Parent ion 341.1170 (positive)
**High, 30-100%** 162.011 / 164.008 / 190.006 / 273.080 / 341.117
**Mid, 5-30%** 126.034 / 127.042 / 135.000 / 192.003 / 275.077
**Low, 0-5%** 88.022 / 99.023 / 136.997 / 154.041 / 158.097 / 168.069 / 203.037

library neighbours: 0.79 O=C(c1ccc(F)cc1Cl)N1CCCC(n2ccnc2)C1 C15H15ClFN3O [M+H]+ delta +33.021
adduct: [M+H]+
candidate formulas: C15H18ClFN4O2 (-1.5 ppm), C18H17ClN4O (+1.9 ppm), C14H25ClO5S (-4.1 ppm), C16H21FN2OS2 (+5.3 ppm), C9H18F2N8S2 (+9.8 ppm); 83 CHNOPSFCl formulas within 10 ppm
formula: C18H17ClN4O
fragments: 273.080 C15H14ClN2O+; 190.006 C10H5ClNO+; 162.011 C9H5ClN+; 127.042 C9H5N+; 126.034 C9H4N+
smiles: O=C(c1ccnc2cc(Cl)ccc12)N1CCCC1Cn1cccn1
instrument: Bruker timsTOF Pro 2
collision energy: 20/40/60 eV combined
ccs: 182.0
